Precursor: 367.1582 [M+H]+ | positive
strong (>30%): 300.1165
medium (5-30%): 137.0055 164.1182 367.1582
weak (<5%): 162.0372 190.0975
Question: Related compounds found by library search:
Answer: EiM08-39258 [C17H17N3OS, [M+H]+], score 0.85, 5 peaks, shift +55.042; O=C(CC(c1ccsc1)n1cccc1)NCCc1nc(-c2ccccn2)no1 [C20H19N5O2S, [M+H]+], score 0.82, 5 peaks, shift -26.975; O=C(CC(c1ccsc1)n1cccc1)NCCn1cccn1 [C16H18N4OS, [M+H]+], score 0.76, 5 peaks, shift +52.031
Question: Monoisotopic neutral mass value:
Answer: 366.1514
Question: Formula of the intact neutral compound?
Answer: C20H22N4OS
Question: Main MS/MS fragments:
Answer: 300.1165 C16H18N3OS+, 190.0975 C10H12N3O+, 164.1182 C9H14N3+, 137.0055 C7H5OS+
Question: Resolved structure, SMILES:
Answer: O=C(CC(c1cccs1)n1cccc1)N1CCN(c2ccccn2)CC1
Question: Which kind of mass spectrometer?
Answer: Orbitrap ID-X
Question: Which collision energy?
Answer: 15% (normalized)
